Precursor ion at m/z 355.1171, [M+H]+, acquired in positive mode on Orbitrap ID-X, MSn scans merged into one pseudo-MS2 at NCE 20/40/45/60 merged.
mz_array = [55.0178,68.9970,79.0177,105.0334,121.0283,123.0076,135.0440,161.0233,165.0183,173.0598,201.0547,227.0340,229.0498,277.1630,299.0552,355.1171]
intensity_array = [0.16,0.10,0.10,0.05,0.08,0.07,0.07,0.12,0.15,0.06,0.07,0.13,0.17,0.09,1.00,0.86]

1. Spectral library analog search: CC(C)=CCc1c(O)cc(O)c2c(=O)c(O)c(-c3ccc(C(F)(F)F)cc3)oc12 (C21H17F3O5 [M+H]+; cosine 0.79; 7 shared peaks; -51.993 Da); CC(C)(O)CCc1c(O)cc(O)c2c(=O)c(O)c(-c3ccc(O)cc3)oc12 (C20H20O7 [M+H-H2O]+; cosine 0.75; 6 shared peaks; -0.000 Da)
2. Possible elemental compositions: C20H18O6 (-1.5 ppm), C11H20FN4O6P (-1.8 ppm), C9H11F5N10 (+2.8 ppm), C11H12F2N10O2 (-4.1 ppm), C14H23ClO8 (+4.7 ppm); 51 CHNOPSFCl formulas within 5 ppm
3. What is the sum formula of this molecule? C20H18O6
4. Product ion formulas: 299.0552 C16H11O6+, 229.0498 C13H9O4+, 227.0340 C13H7O4+
5. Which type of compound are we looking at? Isoflavonoids
6. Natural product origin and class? Shikimates and Phenylpropanoids > Isoflavonoids
7. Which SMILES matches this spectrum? CC(C)=CCc1c(O)cc(O)c2c(=O)c(-c3ccc(O)cc3O)coc12
8. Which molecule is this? 2,3-Dehydrokievitone
9. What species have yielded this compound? Phaseolus vulgaris, Lupinus luteus, among others
